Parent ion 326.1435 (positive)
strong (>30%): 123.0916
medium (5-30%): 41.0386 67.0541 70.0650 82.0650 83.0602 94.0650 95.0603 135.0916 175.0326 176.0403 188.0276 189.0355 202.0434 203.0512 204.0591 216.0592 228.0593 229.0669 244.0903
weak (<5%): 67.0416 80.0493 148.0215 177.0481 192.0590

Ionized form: [M+H]+
Monoisotopic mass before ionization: 325.1361
Q: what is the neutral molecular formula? C17H19N5S
Q: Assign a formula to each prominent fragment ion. 244.0903 C13H14N3S+; 204.0591 C10H10N3S+; 202.0434 C10H8N3S+; 175.0326 C9H7N2S+; 135.0916 C8H11N2+; 123.0916 C7H11N2+; 95.0603 C5H7N2+; 94.0650 C6H8N+
SMILES: Cc1nccn1CC1CN(c2ncnc3sc4c(c23)CCC4)C1
MS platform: Orbitrap ID-X
CE: NCE 60
